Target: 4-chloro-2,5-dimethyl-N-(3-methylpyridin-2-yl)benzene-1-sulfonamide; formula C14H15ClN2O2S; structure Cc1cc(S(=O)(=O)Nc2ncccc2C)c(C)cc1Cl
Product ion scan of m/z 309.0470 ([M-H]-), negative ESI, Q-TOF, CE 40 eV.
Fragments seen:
major (over 30%) | 245.086 202.993 [C8H8ClO2S-] 139.032 [C8H8Cl-]
moderate (5 to 30%) | 184.983 [C8H6ClOS-] 154.043 107.062 [C6H7N2-] 106.054 [C6H6N2-] 105.046 [C6H5N2-] 90.035 [C6H4N-]
minor (up to 5%) | 190.040 156.986 80.051 [C5H6N-]
CCS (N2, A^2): 167.8
